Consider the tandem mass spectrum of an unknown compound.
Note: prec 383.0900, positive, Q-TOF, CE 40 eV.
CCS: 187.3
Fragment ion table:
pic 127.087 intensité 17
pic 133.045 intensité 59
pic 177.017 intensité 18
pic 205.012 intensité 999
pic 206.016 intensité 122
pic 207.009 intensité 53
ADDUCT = [M+H]+
NEUTRAL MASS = 382.0821
PRECURSOR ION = C17H20FN2O3S2+
FRAGMENTS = 205.012 C11H6FOS+
FORMULA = C17H19FN2O3S2
RDBE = 9
GROUPS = amide; sulfonamide; benzene ring; piperidine; thiophene; aryl fluoride
SMILES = c1(C(=O)N2CCCC(NS(C)(=O)=O)C2)ccc(-c2ccccc2F)s1
